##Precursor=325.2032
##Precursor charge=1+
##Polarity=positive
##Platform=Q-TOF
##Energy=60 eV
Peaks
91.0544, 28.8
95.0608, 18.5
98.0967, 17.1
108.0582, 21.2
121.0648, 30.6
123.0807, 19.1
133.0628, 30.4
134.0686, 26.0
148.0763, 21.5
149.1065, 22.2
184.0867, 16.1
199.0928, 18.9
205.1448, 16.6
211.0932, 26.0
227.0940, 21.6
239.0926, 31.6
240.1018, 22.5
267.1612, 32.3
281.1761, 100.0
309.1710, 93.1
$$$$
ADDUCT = [M+H]+
NEUTRAL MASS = 324.1950
FRAGMENTS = 309.1710 C18H21N4O+; 281.1761 C17H21N4+; 267.1612 C16H19N4+
FORMULA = C19H24N4O
NAME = 5-methoxy-2-[6-(3-methylpiperidin-1-yl)pyrimidin-4-yl]-2,3-dihydro-1H-isoindole
SMILES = COc1ccc2c(c1)CN(c1cc(N3CCCC(C)C3)ncn1)C2
